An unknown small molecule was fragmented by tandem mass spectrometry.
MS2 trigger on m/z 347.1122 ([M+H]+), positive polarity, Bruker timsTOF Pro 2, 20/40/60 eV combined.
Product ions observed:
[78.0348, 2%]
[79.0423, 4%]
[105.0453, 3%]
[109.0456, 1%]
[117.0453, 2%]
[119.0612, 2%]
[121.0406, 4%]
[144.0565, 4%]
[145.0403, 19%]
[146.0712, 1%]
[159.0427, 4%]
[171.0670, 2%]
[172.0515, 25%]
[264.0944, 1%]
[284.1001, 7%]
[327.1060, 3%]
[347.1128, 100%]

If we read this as [M+H]+, the neutral should be 347.1122 - 1.0073 = 346.1049 Da.
Elemental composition C17H13F3N4O (+2.2 ppm, RDBE 12), picked from 90 formulas within 10 ppm.
What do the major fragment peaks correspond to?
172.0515 C9H6N3O+, loss of C8H8F3N
159.0427 C8H6F3+, loss of C9H8N4O
Product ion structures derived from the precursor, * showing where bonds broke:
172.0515 *C(=O)c1cnn(-c2cccnc2)c1
159.0427 *Cc1cccc(C(F)(F)F)c1
The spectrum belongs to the C17H13F3N4O compound O=C(NCc1cccc(C(F)(F)F)c1)c1cnn(-c2cccnc2)c1.
